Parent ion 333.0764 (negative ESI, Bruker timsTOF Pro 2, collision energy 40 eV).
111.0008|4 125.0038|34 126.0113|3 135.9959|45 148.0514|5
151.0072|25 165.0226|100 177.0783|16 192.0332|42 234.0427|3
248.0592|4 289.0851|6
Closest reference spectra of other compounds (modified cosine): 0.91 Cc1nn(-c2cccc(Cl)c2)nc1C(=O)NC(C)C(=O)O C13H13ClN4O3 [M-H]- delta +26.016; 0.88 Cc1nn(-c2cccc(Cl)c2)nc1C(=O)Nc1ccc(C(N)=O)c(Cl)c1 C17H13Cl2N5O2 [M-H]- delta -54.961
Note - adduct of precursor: [M-H]-
Formulas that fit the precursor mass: C11H24FO4PS2 (-0.3 ppm), C15H15ClN4O3 (+1.2 ppm), C10H18ClF3N4OS (-1.6 ppm), C10H12F6N4O2 (-8.3 ppm); 100 CHNOPSFCl formulas within 10 ppm
Identify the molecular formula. C15H15ClN4O3
Note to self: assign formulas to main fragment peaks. 289.0851 C14H14ClN4O-; 192.0332 C9H7ClN3-; 177.0783 C8H9N4O-; 148.0514 C7H6N3O-; 111.0008 C6H4Cl-
Neutral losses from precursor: CO2 (carbon dioxide) to 289.0851
So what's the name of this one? (2S)-1-[2-(3-chlorophenyl)-5-methyl-2H-1,2,3-triazole-4-carbonyl]pyrrolidine-2-carboxylic acid
Give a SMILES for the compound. Cc1nn(-c2cccc(Cl)c2)nc1C(=O)N1CCCC1C(=O)O
